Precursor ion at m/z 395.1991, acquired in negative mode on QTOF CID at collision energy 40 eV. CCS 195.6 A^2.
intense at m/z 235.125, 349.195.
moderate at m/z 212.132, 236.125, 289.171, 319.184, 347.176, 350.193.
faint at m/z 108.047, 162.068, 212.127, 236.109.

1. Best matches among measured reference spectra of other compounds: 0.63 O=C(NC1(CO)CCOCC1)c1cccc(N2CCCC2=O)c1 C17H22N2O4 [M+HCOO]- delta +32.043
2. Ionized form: [M+HCOO]-
3. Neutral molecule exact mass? 350.2006
4. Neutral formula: C19H27FN2O3
5. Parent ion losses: CH2O2 (formic acid from the adduct) to 349.195
6. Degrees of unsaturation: 7
7. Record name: 1-[(3-fluorophenyl)methyl]-N-[4-(hydroxymethyl)oxan-4-yl]piperidine-3-carboxamide
8. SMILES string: O=C(NC1(CO)CCOCC1)C1CCCN(Cc2cccc(F)c2)C1
